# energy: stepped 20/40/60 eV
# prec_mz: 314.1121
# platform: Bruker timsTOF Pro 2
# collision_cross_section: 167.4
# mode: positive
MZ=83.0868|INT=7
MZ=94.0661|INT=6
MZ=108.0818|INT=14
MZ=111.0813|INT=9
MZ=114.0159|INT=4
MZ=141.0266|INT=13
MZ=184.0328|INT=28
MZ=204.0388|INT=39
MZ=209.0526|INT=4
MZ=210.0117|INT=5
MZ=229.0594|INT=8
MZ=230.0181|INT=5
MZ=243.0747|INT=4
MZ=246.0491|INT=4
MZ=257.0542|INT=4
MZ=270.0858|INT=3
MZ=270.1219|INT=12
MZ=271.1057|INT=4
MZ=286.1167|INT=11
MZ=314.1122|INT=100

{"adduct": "[M+H]+", "fragments": "286.1167 C13H15F3N3O+; 270.1219 C13H15F3N3+; 204.0388 C7H5F3N3O+", "neutral_losses": "CO (carbon monoxide) to 286.1167", "formula": "C14H14F3N3O2", "rdbe": "8", "groups": "pyridine; trifluoromethyl", "smiles": "CC(Cc1nc(-c2ccc(C(F)(F)F)[nH]c2=O)no1)C1CC1"}
